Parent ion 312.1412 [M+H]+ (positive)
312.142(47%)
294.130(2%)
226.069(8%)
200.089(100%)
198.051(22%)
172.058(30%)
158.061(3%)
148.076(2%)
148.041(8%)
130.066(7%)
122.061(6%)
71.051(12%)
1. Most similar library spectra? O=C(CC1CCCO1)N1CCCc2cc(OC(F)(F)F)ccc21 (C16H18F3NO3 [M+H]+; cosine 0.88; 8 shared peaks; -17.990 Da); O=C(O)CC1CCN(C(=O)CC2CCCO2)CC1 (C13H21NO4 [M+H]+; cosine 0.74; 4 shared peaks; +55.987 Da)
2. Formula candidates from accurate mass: C16H19F2NO3 (+2.0 ppm), C9H16F3N7O2 (+7.0 ppm), C22H17NO (+9.4 ppm); 30 CHNOPSFCl formulas within 10 ppm
3. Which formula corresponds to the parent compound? C16H19F2NO3
4. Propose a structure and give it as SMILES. O=C(CC1CCCO1)N1CCCc2cc(OC(F)F)ccc21
5. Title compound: 1-[6-(difluoromethoxy)-1,2,3,4-tetrahydroquinolin-1-yl]-2-(oxolan-2-yl)ethan-1-one
6. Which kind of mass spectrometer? Bruker timsTOF Pro 2
7. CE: stepped 20/40/60 eV
8. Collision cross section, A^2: 171.0
